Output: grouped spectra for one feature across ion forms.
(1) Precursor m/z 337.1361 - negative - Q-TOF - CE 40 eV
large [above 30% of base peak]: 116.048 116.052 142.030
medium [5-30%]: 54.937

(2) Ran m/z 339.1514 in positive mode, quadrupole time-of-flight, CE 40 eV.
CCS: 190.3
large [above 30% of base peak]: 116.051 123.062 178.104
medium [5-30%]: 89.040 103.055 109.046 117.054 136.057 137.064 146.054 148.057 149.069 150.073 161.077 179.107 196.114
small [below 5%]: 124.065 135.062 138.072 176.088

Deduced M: 338.1434 from 337.1361 as [M-H]-; 338.1441 from 339.1514 as [M+H]+.
Question: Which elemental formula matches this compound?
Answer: C20H19FN2O2
Question: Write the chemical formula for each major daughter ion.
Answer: from the [M-H]- precursor, 142.030 C9H4NO-
Question: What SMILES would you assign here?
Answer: N#Cc1ccc(CC(=O)N2CC(C)OC(c3ccc(F)cc3)C2)cc1
